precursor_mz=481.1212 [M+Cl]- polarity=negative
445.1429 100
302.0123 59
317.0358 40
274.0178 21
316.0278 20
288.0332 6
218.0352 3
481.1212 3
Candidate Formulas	C22H24ClFN4O3 (-0.7 ppm), C14H24FN10O2PS (-1.8 ppm), C19H25ClF2N4O4 (-3.2 ppm), C14H31ClN6O4S2 (-4.2 ppm), C14H29F2N6O2PS2 (+4.2 ppm); 127 CHNOPSFCl formulas within 5 ppm
Formula	C22H24ClFN4O3
Fragments	445.1429 C22H23ClFN4O3-
Groups	methoxy; tertiary amine; aniline nitrogen; benzene ring; morpholine; pyrimidine; aryl fluoride
Name	Gefitinib
Smiles	COc1cc2ncnc(Nc3ccc(F)c(Cl)c3)c2cc1OCCCN1CCOCC1
Instrument	Orbitrap ID-X, MSn scans merged into one pseudo-MS2
Collision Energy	stepped or merged NCE 15/20/40/60
